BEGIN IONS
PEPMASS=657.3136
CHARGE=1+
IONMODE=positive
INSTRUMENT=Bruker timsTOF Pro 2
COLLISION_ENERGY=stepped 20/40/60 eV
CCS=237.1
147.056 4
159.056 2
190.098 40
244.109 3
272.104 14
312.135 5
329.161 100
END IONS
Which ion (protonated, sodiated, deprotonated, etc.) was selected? [2M+H]+
Formula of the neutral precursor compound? C17H20N4O3
Give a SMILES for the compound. C1(C(=O)N(C)Cc2nc3ccccc3c(=O)[nH]2)CC(=O)N(CC)C1
Known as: 1-ethyl-N-methyl-5-oxo-N-[(4-oxo-3,4-dihydroquinazolin-2-yl)methyl]pyrrolidine-3-carboxamide
